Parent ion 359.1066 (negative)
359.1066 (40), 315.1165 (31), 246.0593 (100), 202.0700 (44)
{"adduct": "[M-H]-", "formula": "C18H20N2O4S", "neutral_losses": "CO2 (carbon dioxide) to 315.1165", "rdbe": "10", "smiles": "CC(C)c1ccc(-c2nc(C(=O)N3CCOCC3C(=O)O)cs2)cc1", "instrument": "Bruker timsTOF Pro 2", "collision_energy": "20 eV", "ccs": "257.2"}
